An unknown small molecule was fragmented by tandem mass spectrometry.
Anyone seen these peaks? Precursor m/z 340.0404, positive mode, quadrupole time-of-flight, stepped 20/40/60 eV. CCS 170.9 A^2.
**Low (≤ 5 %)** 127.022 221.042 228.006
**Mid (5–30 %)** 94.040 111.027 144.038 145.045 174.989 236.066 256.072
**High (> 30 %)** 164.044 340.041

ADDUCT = [M+H]+
FORMULA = C11H12F3N3O2S2
SMILES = s1c(C)cc(S(=O)(=O)Nc2cn(C)nc2C(F)(F)F)c1C
NAME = 2,5-dimethyl-N-[1-methyl-3-(trifluoromethyl)-1H-pyrazol-4-yl]thiophene-3-sulfonamide
